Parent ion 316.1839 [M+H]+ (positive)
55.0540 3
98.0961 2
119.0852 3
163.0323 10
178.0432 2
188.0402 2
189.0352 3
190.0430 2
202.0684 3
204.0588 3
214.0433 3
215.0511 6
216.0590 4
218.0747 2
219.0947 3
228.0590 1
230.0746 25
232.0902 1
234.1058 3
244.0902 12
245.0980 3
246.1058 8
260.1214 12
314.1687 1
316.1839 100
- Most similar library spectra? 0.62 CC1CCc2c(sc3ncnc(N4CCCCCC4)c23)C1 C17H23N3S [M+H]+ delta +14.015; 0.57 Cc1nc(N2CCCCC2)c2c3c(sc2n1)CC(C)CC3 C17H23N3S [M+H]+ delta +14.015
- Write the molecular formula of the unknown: C18H25N3S
- Elemental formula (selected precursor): C18H26N3S+
- Substructures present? piperidine; thiophene; pyrimidine
- 2D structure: CCC1CCc2c(sc3ncnc(N4CCC(C)CC4)c23)C1
- Instrument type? Orbitrap ID-X, MSn scans merged into one pseudo-MS2
- Which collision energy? stepped or merged NCE 20/40/60/75
